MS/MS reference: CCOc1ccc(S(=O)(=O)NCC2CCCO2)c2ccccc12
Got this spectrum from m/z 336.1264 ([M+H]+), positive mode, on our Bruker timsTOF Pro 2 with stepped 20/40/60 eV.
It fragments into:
{"peak_list": [[103.0546, 17], [115.0547, 85, "C9H7+"], [131.0495, 28], [143.0498, 88, "C10H7O+"], [159.0449, 100], [171.0812, 97, "C12H11O+"], [187.0763, 54], [235.0432, 86, "C12H11O3S+"]]}
Collision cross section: 176.7
